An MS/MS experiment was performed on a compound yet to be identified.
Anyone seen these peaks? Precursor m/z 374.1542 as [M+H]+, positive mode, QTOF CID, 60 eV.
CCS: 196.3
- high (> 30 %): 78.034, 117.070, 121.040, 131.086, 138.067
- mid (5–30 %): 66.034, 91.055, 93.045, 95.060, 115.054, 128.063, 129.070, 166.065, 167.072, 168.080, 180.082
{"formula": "C19H23N3O3S", "smiles": "CC1(C)CCc2ccccc2C(NC(=O)c2ccnc(S(N)(=O)=O)c2)C1"}
